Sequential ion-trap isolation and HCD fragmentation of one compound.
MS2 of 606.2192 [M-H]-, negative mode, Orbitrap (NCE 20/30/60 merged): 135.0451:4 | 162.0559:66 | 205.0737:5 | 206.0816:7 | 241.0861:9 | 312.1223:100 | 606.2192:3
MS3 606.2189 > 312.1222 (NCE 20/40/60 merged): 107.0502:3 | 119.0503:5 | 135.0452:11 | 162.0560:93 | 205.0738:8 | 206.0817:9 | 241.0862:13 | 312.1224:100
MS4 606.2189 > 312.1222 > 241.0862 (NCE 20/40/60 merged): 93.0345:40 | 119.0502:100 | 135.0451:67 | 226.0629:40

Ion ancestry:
C29H36NO13- -(C11H18O9)-> C18H18NO4- -(C3H5NO)-> C15H13O3-
What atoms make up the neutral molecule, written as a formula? C29H37NO13. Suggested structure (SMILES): CC(=O)N1CCc2ccc(O)c(OC3OC(COC4OCC(O)(CO)C4O)C(O)C(O)C3O)c2C1Cc1ccc(O)cc1.
